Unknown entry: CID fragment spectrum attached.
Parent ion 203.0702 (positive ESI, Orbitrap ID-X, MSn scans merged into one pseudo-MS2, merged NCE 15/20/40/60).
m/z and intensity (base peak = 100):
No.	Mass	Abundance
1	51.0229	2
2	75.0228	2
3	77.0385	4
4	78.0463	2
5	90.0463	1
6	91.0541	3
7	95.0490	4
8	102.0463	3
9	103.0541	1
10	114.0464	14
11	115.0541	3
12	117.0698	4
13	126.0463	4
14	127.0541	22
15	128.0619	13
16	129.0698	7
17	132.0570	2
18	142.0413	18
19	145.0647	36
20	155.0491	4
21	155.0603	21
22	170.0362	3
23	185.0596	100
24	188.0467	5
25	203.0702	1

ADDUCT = [M+H]+
PRECURSOR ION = C12H11O3+
NEUTRAL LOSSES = CH3 (a methyl radical) to 188.0467, H2O (water) to 185.0596
DIAGNOSTIC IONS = 77.0385 = phenyl
FORMULA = C12H10O3
RDBE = 8
GROUPS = carboxylic acid; methoxy; benzene ring
SMILES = COc1cc2ccccc2cc1C(=O)O
NAME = 3-Methoxy-2-naphthoic acid
